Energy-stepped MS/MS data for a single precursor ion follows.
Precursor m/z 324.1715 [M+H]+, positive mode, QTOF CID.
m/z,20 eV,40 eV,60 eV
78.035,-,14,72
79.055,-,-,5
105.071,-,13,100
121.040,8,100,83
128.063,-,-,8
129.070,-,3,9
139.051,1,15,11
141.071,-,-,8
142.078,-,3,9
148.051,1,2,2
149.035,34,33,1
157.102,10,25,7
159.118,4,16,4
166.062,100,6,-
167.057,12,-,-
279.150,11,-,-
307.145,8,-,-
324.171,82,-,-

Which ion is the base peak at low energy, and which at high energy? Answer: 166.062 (C7H8N3O2+) and 105.071 (C8H9+), respectively.
fragments: 279.150 C18H19N2O+, 166.062 C7H8N3O2+, 159.118 C12H15+, 157.102 C12H13+, 149.035 C7H5N2O2+, 121.040 C6H5N2O+, 105.071 C8H9+, 78.035 C5H4N+
formula: C19H21N3O2
smiles: Cc1cccc(C2(NC(=O)c3ccc(C(N)=O)nc3)CCCC2)c1
